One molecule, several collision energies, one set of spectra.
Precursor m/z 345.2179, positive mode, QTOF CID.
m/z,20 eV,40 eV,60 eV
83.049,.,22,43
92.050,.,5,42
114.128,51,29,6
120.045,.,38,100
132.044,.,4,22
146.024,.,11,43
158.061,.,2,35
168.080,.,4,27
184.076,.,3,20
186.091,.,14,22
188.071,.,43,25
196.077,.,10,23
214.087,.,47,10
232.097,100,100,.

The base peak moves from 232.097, C13H14NO3+, at the lowest energy to 120.045, C7H6NO+, at the highest.
- Precursor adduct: [M+H]+
- Write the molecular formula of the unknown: C20H28N2O3
- Please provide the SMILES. CN(C(=O)c1ccccc1NC(=O)C1CCOCC1)C1CCCCC1
- Can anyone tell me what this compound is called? N-{2-[cyclohexyl(methyl)carbamoyl]phenyl}oxane-4-carboxamide
